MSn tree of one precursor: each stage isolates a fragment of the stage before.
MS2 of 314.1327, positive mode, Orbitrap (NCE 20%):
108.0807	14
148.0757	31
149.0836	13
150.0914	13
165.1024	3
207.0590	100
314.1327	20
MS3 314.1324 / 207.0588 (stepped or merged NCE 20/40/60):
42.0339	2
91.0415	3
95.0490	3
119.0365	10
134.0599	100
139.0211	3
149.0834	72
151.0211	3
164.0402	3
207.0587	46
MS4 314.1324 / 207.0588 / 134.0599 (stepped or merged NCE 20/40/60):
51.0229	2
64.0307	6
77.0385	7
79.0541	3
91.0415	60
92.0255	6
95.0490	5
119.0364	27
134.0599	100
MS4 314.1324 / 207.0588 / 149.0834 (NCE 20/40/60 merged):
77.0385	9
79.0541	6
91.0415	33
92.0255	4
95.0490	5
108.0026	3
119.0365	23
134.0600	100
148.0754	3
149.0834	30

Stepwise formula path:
C17H20N3OS+, minus C7H9N gives C10H11N2OS+, minus C2H3NS gives C8H8NO+
C17H20N3OS+, minus C7H9N gives C10H11N2OS+, minus CNS gives C9H11NO+
State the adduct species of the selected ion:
[M+H]+
Give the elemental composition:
C17H19N3OS
Output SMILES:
COc1ccc(C(C)=NNC(=S)Nc2cccc(C)c2)cc1
